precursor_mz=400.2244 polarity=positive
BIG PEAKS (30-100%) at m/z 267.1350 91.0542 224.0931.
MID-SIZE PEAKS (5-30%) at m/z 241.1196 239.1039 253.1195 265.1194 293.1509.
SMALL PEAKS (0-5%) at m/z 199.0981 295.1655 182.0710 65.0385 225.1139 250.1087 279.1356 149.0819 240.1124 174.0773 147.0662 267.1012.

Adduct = [M+H]+
Candidate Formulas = C23H25N7 (-0.1 ppm), C15H26F5N7 (+0.3 ppm), C16H31F2N3O6 (-2.4 ppm), C17H35FNO6P (-3.7 ppm), C22H30ClN5 (-4.6 ppm); 32 CHNOPSFCl formulas within 5 ppm
Formula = C23H25N7
Fragments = 293.1509 C16H17N6+, 267.1350 C14H15N6+, 265.1194 C14H13N6+, 253.1195 C13H13N6+, 241.1196 C12H13N6+, 239.1039 C12H11N6+, 224.0931 C12H10N5+, 91.0542 C7H7+
Smiles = Cn1ncc2c(Nc3ccccc3)nc(N3CCN(Cc4ccccc4)CC3)nc21
Instrument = Orbitrap ID-X
Collision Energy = NCE 60%
